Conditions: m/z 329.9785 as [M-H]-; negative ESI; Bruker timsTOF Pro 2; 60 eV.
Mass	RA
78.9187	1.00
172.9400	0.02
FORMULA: C12H11BrFNO4
SMILES: O=C(O)C1COCCN1C(=O)c1cc(Br)ccc1F
NAME: 4-(5-bromo-2-fluorobenzoyl)morpholine-3-carboxylic acid
